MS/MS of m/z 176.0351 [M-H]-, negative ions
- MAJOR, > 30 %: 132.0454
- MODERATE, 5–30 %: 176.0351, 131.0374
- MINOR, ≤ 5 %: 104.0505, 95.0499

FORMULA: C9H7NO3
FRAGMENTS: 132.0454 C8H6NO-; 131.0374 C8H5NO-; 104.0505 C7H6N-
SMILES: O=C(O)c1c[nH]c2cc(O)ccc12
NAME: 6-Hydroxy-1H-indole-3-carboxylic acid
INSTRUMENT: Orbitrap ID-X
COLLISION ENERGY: stepped or merged NCE 20/30/60
